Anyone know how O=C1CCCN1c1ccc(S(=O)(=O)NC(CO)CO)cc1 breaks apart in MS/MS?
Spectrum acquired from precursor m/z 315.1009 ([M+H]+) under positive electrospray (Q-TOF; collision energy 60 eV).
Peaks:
large: 104.0498, 117.0578, 160.0765, 132.0450, 106.0653, 105.0576
medium: 115.0547, 130.0652, 77.0393, 91.0549, 132.0807, 131.0732
Collision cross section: 168.9
